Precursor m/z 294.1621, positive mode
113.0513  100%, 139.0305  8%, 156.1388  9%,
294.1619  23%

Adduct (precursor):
[M+H]+
Which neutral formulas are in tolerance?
C8H20FN9S (+0.6 ppm), C15H20FN3O2 (+3.0 ppm), C10H21ClFN7 (+5.9 ppm), C12H24FN3O2S (-8.5 ppm), C10H18F3N7 (-9.4 ppm); 15 CHNOPSFCl formulas within 10 ppm
Best-fit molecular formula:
C15H20FN3O2
Note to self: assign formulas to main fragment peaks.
156.1388 C9H18NO+, 139.0305 C6H4FN2O+, 113.0513 C5H6FN2+
Neutral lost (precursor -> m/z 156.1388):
C6H3FN2O
Number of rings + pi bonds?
7
Compound:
1-(3-fluoropyridin-4-yl)-3-({5-oxaspiro[3.5]nonan-8-yl}methyl)urea
Structure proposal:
O=C(NCC1CCOC2(CCC2)C1)Nc1ccncc1F
Which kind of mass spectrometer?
Bruker timsTOF Pro 2
CE:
20 eV
CCS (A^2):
178.7
